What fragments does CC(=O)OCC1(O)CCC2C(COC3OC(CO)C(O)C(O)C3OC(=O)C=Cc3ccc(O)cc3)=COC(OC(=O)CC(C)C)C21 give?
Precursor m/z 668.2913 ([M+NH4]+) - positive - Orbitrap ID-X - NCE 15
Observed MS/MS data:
+++ (> 30 %): [351.107]
++ (5–30 %): [147.045; 163.076; 181.086; 369.118]
+ (≤ 5 %): [180.102; 223.097; 333.097]
